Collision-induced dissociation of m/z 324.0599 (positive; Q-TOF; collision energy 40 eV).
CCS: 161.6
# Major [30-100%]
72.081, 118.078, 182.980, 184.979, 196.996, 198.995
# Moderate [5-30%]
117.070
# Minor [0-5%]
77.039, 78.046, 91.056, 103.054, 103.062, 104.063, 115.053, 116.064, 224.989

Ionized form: [M+H-NH3]+
Mass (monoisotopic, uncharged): 340.0786
Which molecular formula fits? C15H21BrN2O2
What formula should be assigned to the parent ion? C15H19BrNO2+
What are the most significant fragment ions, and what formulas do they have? 182.980 C8H8Br+, 118.078 C9H10+, 72.081 C4H10N+
Inferred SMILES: Cc1cc(CCC(=O)N(CC(N)=O)C(C)C)ccc1Br
